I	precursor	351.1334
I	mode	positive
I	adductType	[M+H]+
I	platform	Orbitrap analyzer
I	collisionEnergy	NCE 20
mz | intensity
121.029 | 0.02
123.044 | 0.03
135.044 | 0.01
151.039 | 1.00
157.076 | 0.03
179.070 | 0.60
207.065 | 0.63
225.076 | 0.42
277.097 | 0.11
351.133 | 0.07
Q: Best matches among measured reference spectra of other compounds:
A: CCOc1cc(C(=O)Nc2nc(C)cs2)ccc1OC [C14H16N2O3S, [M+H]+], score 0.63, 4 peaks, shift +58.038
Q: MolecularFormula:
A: C20H18N2O4
Q: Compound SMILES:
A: CCOC(=O)COc1ccccc1C(=O)c1cnn(-c2ccccc2)c1
